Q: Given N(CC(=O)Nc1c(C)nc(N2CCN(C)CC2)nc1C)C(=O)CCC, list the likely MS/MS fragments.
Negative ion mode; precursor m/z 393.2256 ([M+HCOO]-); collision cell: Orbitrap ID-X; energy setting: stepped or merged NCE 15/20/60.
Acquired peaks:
big peaks at m/z 220.156 / 277.177 / 347.219.
mid-size peaks at m/z 126.055 / 259.167.
small peaks at m/z 86.061 / 162.090.
